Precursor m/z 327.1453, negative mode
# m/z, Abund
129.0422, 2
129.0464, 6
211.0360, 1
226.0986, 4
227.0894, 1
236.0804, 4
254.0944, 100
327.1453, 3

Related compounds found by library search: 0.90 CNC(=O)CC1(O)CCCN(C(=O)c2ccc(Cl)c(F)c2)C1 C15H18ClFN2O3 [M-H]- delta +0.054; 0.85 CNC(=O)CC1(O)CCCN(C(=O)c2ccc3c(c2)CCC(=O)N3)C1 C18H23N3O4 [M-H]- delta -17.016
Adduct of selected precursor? [M-H]-
Formula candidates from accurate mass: C17H20N4O3 (-2.9 ppm), C12H26ClFN4OS (+7.9 ppm), C8H16F4N10 (+9.2 ppm); 46 CHNOPSFCl formulas within 10 ppm
Which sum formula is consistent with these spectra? C17H20N4O3
Formula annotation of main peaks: 254.0944 C14H12N3O2-, 226.0986 C13H12N3O-, 129.0464 C8H5N2-
Neutral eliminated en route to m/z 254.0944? C3H7NO
What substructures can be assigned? amide, alcohol, pyridine, piperidine
What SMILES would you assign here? CNC(=O)CC1(O)CCCN(C(=O)c2ccnc3ccncc23)C1
Instrument: Bruker timsTOF Pro 2
Energy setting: 20 eV
CCS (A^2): 184.6
